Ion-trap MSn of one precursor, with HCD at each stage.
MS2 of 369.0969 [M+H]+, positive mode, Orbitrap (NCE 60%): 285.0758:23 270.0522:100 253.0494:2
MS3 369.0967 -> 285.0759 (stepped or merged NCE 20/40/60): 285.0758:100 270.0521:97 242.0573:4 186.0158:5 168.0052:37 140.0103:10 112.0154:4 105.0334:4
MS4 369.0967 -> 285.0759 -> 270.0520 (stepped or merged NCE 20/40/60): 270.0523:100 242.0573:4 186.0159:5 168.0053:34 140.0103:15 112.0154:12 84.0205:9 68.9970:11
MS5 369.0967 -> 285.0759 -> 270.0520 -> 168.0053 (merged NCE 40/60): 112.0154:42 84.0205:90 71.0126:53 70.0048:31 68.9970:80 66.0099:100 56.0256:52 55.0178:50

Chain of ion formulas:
C20H17O7+ -(C4H4O2)-> C16H13O5+ -(CH3)-> C15H10O5+
1. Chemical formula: C20H16O7
2. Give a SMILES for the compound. COc1c(OC(C)=O)cc(OC(C)=O)c2c(=O)cc(-c3ccccc3)oc12
3. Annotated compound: 5,7-Diacetoxy-8-methoxyflavone
